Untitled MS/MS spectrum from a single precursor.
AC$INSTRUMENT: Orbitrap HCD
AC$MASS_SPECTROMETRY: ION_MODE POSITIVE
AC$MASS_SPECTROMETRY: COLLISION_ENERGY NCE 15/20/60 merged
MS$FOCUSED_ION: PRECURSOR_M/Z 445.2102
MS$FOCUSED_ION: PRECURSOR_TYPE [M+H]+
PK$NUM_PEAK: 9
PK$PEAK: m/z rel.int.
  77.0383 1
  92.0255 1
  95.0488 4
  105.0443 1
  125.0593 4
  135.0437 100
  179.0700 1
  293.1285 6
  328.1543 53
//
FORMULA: C27H28N2O4
SMILES: CCOc1ccc(C(CNC(=O)c2ccc(OC)cc2)c2c[nH]c3ccccc23)cc1OC
